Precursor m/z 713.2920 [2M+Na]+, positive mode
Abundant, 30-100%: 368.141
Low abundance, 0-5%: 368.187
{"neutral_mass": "345.1511", "formula": "C18H23N3O2S", "instrument": "Bruker timsTOF Pro 2", "collision_energy": "stepped 20/40/60 eV", "ccs": "268.1"}
